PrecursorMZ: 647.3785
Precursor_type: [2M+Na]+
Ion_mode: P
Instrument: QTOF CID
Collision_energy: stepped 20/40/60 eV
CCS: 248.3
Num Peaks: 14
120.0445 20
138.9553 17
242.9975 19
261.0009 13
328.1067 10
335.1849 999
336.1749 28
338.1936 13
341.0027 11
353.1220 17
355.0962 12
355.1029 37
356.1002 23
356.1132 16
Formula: C18H24N4O
Smiles: Cc1cnn(C2CCCN(C(=O)CCCc3ccccn3)C2)c1
